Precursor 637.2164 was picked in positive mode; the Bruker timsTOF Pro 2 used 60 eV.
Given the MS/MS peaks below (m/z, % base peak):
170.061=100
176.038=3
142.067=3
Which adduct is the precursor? [2M+H]+
What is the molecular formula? C16H18N2O3S
Fragmentation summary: 176.038 C6H10NO3S+; 170.061 C11H8NO+
Proposed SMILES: c1cccc(-c2c[nH]cc2C(=O)N2CCC(S(C)(=O)=O)C2)c1
